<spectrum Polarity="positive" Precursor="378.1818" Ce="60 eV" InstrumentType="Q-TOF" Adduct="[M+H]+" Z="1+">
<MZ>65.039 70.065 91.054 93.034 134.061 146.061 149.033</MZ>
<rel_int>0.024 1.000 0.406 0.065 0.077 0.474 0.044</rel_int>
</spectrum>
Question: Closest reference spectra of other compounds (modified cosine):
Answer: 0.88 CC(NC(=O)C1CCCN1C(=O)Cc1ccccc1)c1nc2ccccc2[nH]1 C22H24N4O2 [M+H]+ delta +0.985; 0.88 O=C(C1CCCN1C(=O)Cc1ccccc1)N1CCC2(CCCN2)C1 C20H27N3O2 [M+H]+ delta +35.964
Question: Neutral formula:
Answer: C22H23N3O3
Question: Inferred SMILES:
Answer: O=C(NCCc1nc2ccccc2o1)C1CCCN1C(=O)Cc1ccccc1
